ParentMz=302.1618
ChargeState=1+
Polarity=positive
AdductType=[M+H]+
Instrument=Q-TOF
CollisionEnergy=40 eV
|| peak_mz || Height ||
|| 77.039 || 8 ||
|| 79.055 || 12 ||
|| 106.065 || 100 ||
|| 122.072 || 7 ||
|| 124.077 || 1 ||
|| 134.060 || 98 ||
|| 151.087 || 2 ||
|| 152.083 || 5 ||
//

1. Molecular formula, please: C15H19N5O2
2. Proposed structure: Cc1ccc(C(=O)NCC2CCOC2c2ncn[nH]2)c(C)n1
